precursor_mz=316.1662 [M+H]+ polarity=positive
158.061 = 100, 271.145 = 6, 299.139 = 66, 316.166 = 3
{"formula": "C17H21N3O3", "neutral_losses": "H3N (ammonia) to 299.139, CH3NO (formamide (or NH3 + CO)) to 271.145", "smiles": "Cn1ccc2c(C(=O)NCC3(C(N)=O)CCOCC3)cccc21", "instrument": "Bruker timsTOF Pro 2", "collision_energy": "20 eV", "ccs": "174.5"}
